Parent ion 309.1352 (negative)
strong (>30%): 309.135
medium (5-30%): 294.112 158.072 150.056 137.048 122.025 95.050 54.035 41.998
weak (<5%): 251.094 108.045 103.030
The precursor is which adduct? [M-H]-. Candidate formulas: C17H26OS2 (-0.1 ppm), C17H18N4O2 (-1.6 ppm), C14H27FO2S2 (-3.8 ppm), C10H18N10S (-3.8 ppm), C11H24Cl2N6 (-4.8 ppm); 18 CHNOPSFCl formulas within 5 ppm. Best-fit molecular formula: C17H18N4O2. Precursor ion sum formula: C17H17N4O2-. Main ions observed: 294.112 C16H14N4O2-, 251.094 C14H11N4O-, 158.072 C9H8N3-, 150.056 C8H8NO2-, 122.025 C6H4NO2-, 108.045 C6H6NO-, 95.050 C6H7O-, 41.998 CNO-. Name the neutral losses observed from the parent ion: CH3 (a methyl radical) to 294.112. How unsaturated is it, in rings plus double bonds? 11. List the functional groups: amide; pyridine; furan; pyrazole. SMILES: Cc1cc(C(=O)NCc2cc(-c3ccncc3)nn2C)c(C)o1. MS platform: Orbitrap ID-X. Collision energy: stepped or merged NCE 20/30/60.
